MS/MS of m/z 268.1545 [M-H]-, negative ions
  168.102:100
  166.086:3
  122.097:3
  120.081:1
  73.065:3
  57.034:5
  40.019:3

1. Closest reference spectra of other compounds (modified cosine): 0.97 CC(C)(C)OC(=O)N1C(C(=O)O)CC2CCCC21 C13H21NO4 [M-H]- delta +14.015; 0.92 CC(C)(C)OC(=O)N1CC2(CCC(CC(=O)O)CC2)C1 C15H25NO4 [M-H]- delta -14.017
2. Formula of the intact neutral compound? C14H23NO4
3. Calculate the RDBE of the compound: 4
4. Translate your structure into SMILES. CC(C)(C)OC(=O)N1C(C(=O)O)CC2CCCCC21
5. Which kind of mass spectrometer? Orbitrap ID-X
6. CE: 60% (normalized)
